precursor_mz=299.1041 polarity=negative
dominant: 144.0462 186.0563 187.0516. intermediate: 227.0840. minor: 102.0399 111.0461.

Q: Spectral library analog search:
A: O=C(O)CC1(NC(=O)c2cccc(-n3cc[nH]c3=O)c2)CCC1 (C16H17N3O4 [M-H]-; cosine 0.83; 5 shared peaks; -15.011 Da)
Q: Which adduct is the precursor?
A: [M-H]-
Q: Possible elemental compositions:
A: C16H16N2O4 (+1.2 ppm), C9H22ClN4O3P (-1.4 ppm), C13H23ClF2OS (-4.1 ppm), C7H15F3N8S (+7.1 ppm), C16H16F4O (-7.8 ppm); 42 CHNOPSFCl formulas within 10 ppm
Q: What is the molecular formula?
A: C16H16N2O4
Q: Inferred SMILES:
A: O=C(O)CC1(NC(=O)c2cccc(-c3cnco3)c2)CCC1
Q: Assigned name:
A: 2-{1-[3-(1,3-oxazol-5-yl)benzamido]cyclobutyl}acetic acid
Q: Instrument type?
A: Bruker timsTOF Pro 2
Q: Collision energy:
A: 40 eV
Q: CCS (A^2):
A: 174.2
